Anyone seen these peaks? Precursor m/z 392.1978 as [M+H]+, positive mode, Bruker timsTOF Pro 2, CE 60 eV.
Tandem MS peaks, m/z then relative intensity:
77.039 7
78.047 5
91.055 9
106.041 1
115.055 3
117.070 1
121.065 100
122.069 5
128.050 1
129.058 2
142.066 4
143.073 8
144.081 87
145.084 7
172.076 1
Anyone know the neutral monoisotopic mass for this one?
391.1896
Annotated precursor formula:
C23H26N3O3+
Which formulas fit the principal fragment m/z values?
144.081 C10H10N+; 121.065 C8H9O+; 91.055 C7H7+
m/z 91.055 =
C7H7+
Fragment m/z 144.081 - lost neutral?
C13H16N2O3
Diagnostic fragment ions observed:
121.065 = methoxybenzyl, 91.055 = benzyl/tropylium, 77.039 = phenyl
Chemical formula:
C23H25N3O3
Double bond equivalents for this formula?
13
Which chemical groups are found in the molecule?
amide; lactam; methoxy; benzene ring; indole
Structure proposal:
COc1ccc(CN2CCC(NC(=O)Cc3c[nH]c4c(C)cccc34)C2=O)cc1
